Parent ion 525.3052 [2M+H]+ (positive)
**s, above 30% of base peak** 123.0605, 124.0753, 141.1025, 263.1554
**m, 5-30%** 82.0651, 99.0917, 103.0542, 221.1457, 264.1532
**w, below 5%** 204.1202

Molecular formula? C15H19FN2O. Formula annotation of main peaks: 263.1554 C15H20FN2O+, 141.1025 C7H13N2O+, 124.0753 C7H10NO+, 123.0605 C8H8F+, 82.0651 C5H8N+. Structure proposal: CC(NC1CC(=O)N(C2CC2)C1)c1cccc(F)c1. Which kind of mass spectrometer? Bruker timsTOF Pro 2. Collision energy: 20/40/60 eV combined. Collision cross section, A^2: 221.9.
